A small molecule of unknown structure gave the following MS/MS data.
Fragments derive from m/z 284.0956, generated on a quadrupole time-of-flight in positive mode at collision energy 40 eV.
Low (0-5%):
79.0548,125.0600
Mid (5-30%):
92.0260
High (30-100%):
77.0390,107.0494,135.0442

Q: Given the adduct [M+H]+, what is the neutral mass? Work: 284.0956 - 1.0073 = 283.0883 Da.
Accurate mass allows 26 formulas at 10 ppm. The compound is C13H17NO4S (+1.7 ppm, 6 rings plus double bonds).
Can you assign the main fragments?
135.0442 C8H7O2+, loss of C5H11NO2S; methylenedioxybenzyl or methoxybenzoyl
107.0494 C7H7O+, loss of C6H11NO3S
92.0260 C6H4O+, loss of C7H14NO3S
79.0548 C6H7+, loss of C7H11NO4S
77.0390 C6H5+, loss of C7H13NO4S; phenyl
Each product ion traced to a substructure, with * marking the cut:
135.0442 *C(=O)c1cccc(OC)c1
107.0494 *c1cccc(OC)c1
92.0260 *Oc1cccc(*)c1
79.0548 *c1cccc(*)c1
Record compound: 3-methoxy-N-[(2S,3S)-2-methyl-1,1-dioxo-1lambda6-thiolan-3-yl]benzamide [C13H17NO4S] COc1cccc(C(=O)NC2CCS(=O)(=O)C2C)c1
